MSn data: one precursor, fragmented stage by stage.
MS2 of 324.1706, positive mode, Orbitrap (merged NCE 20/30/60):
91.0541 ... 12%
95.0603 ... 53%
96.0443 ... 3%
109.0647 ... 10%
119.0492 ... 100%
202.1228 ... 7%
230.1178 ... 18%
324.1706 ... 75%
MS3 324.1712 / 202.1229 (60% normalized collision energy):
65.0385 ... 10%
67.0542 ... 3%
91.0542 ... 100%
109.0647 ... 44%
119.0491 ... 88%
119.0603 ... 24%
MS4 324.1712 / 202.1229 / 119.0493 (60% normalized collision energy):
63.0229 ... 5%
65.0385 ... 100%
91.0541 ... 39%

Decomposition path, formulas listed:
C19H22N3O2+, minus C6H6N2O gives C13H16NO+, minus C5H9N gives C8H7O+
Q: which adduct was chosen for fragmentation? [M+H]+. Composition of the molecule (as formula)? C19H21N3O2. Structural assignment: Cc1ccc(C(=O)N2CCCC(C(=O)Nc3ccncc3)C2)cc1.
